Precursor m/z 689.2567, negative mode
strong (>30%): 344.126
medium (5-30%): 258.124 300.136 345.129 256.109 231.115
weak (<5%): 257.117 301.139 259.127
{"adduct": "[2M-H]-", "formula": "C17H19N3O5", "fragments": "344.126 C17H18N3O5-; 300.136 C16H18N3O3-; 258.124 C14H16N3O2-", "smiles": "Cc1nc(-c2cccc(C(=O)N(CC(=O)O)C3CCOCC3)c2)no1", "instrument": "Bruker timsTOF Pro 2", "collision_energy": "40 eV", "ccs": "247.9"}
